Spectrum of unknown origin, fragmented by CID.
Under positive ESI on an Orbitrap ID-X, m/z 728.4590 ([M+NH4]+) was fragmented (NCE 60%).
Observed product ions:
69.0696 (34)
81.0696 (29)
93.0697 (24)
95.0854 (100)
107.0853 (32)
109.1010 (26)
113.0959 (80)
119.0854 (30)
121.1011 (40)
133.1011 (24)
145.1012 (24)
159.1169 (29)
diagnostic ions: 69.0696 = prenyl cation
formula: C38H62O12
rdbe: 8
groups: ester, ketone, alcohol, glycoside, steroid-type tetracycle
smiles: CC(=O)OC1CC2(C)C3CC=C4C(CC(OC5OC(CO)C(O)C(O)C5O)C(O)C4(C)C)C3(C)CCC2(C)C1C(C)(O)C(=O)CCC(C)(C)O
